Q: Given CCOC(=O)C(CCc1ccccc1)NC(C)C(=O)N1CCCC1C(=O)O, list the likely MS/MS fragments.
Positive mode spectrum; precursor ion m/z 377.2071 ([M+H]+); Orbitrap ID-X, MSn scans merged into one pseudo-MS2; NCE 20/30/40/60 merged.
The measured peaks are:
intense (>30%): 65.038 [C5H5+] 91.054 [C7H7+] 115.054 [C9H7+] 117.070 [C9H9+] 234.149 [C14H20NO2+]
moderate (5-30%): 51.023 [C4H3+] 56.049 [C3H6N+] 63.023 [C5H3+] 102.055 [C4H8NO2+] 130.086 [C6H12NO2+] 134.096 [C9H12N+] 160.112 [C11H14N+] 303.170 [C17H23N2O3+] 377.206 [C20H29N2O5+]
faint (<5%): 44.049 [C2H6N+] 70.065 [C4H8N+]
